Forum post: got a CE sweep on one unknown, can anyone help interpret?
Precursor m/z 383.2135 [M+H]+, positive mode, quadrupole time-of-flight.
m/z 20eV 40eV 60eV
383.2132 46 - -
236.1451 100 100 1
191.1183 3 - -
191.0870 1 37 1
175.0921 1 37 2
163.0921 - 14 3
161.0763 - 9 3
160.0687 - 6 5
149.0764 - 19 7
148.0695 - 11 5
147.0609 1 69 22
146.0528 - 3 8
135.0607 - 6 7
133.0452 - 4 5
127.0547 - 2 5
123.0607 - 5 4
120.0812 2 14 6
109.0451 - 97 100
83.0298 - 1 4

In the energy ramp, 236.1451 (C14H19FNO+) starts as the base peak and 109.0451 (C7H6F+) ends as it.
Q: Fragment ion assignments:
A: 236.1451 C14H19FNO+, 191.0870 C12H12FO+, 175.0921 C12H12F+, 163.0921 C11H12F+, 149.0764 C10H10F+, 148.0695 C10H9F+, 147.0609 C10H8F+, 120.0812 C8H10N+
Q: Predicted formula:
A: C23H27FN2O2
Q: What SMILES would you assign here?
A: CC(NCC1(c2ccc(F)cc2)CCOCC1)C(=O)N1CCc2ccccc21
